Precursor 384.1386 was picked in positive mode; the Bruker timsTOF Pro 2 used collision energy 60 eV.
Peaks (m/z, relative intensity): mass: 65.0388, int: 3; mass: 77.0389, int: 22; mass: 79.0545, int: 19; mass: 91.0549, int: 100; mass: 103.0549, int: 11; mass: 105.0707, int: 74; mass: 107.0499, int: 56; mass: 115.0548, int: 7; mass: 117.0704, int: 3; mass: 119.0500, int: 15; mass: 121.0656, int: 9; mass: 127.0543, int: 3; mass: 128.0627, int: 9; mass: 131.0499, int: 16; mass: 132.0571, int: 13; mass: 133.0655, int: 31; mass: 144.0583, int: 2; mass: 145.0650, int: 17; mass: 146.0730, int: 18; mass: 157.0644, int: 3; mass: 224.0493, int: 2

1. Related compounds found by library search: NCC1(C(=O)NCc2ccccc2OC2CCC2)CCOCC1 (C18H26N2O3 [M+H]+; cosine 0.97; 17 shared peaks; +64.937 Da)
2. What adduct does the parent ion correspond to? [M+H]+
3. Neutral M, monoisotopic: 383.1304
4. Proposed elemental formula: C20H21N3O3S
5. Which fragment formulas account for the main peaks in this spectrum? 107.0499 C7H7O+, 105.0707 C8H9+, 91.0549 C7H7+
6. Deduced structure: n1cnc2ccc(S(C)(=O)=O)cc2c1NCc1ccccc1OC1CCC1
7. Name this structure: N-[(2-cyclobutoxyphenyl)methyl]-6-methanesulfonylquinazolin-4-amine
